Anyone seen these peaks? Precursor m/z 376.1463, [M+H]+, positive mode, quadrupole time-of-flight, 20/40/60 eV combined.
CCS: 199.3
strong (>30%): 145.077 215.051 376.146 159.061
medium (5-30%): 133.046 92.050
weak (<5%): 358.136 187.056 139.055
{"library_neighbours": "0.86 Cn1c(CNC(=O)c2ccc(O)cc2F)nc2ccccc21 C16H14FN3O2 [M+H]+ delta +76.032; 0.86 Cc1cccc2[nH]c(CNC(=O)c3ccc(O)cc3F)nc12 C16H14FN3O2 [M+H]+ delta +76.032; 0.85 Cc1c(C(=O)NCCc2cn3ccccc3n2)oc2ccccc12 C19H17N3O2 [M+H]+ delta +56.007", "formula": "C22H18FN3O2", "fragments": "215.051 C13H8FO2+, 159.061 C11H8F+", "smiles": "O=C(NCCc1nc2ccccc2[nH]1)c1ccc(Oc2ccc(F)cc2)cc1"}
